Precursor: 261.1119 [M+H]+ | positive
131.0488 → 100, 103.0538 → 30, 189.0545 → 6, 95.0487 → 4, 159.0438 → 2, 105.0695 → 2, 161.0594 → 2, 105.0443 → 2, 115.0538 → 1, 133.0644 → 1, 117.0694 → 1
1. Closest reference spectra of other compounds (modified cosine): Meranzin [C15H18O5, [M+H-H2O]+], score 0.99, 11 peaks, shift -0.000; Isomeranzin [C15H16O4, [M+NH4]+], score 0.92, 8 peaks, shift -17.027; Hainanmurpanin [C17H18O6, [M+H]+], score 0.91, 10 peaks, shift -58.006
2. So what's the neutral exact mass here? 260.1049
3. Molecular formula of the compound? C15H16O4
4. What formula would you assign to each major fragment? 189.0545 C11H9O3+, 131.0488 C9H7O+, 103.0538 C8H7+
5. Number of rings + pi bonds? 8
6. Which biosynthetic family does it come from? Shikimates and Phenylpropanoids > Coumarins > Simple coumarins
7. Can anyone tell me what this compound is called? Meranzin
8. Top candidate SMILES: COc1ccc2ccc(=O)oc2c1CC1OC1(C)C
9. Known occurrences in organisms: Murraya gleniei, Murraya paniculata, Murraya exotica and others
10. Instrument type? Orbitrap ID-X
11. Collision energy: 60% (normalized)
